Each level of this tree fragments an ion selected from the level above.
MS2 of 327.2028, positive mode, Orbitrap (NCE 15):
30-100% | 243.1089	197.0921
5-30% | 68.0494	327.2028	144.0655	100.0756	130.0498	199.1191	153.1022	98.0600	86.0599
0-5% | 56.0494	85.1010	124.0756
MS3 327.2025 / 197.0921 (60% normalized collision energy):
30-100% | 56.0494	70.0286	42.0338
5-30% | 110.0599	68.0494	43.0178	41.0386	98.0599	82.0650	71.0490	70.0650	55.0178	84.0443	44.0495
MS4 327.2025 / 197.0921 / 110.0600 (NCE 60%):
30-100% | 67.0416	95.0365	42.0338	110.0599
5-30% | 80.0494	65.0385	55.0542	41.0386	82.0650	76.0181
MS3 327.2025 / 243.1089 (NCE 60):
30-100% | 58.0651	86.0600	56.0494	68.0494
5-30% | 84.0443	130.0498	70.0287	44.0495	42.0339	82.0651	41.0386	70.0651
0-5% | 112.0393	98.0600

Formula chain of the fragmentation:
C15H27N4O4+, minus C6H12 gives C9H15N4O4+
Q: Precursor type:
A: [M+H]+
Q: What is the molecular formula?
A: C15H26N4O4
Q: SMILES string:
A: O=C(OC(C)CC(C)C)N1CCOC(Cn2cc(CO)nn2)C1
